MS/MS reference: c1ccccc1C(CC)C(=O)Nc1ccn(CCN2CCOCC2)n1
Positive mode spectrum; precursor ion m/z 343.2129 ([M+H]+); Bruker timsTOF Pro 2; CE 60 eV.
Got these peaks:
- 70.0665 | 8
- 84.0818 | 16
- 86.0976 | 5
- 91.0556 | 4
- 114.0922 | 100
CCS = 184.3
